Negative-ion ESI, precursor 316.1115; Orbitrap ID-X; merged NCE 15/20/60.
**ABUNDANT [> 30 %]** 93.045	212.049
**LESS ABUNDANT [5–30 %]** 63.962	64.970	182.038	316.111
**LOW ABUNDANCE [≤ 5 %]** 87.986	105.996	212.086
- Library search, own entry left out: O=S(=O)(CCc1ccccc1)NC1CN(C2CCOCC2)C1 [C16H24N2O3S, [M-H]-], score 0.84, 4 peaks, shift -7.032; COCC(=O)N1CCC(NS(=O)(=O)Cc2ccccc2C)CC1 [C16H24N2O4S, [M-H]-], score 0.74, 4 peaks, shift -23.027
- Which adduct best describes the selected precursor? [M-H]-
- Neutral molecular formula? C16H19N3O2S
- Functional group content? sulfonamide; benzene ring; pyridine
- SMILES: O=S(=O)(CCc1ccccc1)NC1CN(c2ccccn2)C1
